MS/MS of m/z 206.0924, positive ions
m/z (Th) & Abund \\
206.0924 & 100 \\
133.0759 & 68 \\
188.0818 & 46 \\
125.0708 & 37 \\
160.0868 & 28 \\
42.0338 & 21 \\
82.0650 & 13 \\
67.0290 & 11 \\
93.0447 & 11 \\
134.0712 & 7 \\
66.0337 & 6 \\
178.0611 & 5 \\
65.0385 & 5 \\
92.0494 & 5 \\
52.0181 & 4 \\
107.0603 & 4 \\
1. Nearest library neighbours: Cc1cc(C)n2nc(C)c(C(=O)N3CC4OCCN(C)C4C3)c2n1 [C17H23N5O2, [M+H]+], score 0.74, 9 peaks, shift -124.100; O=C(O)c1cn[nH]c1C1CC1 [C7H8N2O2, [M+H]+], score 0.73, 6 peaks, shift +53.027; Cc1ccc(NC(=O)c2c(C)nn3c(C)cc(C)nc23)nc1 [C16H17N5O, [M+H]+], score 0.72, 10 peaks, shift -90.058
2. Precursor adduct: [M+H]+
3. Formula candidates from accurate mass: C10H11N3O2 (0.0 ppm), C5H12ClN7 (+4.2 ppm)
4. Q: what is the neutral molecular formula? C10H11N3O2
5. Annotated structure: Cc1cc(C)n2nc(C)c(C(=O)O)c2n1
6. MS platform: Orbitrap ID-X, MSn scans merged into one pseudo-MS2
7. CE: stepped or merged NCE 20/40/45/60
